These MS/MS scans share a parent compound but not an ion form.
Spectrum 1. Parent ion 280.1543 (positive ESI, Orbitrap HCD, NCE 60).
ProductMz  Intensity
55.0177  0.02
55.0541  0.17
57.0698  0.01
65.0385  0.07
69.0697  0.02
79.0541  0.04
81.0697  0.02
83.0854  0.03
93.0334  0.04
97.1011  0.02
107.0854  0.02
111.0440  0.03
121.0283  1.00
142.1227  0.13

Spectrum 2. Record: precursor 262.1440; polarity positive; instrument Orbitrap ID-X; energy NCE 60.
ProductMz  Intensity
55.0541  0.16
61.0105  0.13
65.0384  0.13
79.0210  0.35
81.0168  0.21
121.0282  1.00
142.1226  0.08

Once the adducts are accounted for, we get 279.1470 from 280.1543 as [M+H]+; 279.1473 from 262.1440 as [M+H-H2O]+.
1. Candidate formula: C15H21NO4
2. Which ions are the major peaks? from the [M+H-H2O]+ precursor, 142.1226 C8H16NO+, 121.0282 C7H5O2+, 65.0384 C5H5+, 55.0541 C4H7+
3. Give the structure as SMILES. O=C(O)CCCCCCCNC(=O)c1ccccc1O
4. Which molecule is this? Salcaprozic acid
